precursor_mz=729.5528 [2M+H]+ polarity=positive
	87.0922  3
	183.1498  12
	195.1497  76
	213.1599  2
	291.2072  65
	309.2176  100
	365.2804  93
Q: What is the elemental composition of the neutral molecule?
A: C21H36N2O3
Q: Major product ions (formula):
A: 365.2804 C21H37N2O3+, 309.2176 C17H29N2O3+, 195.1497 C11H19N2O+
Q: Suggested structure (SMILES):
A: CC(C)(C)OC(=O)C1C(CNC2CCN(C(=O)C3CCCC3)C2)C1(C)C
Q: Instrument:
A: Bruker timsTOF Pro 2
Q: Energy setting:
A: 20/40/60 eV combined
Q: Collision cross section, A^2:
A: 269.9
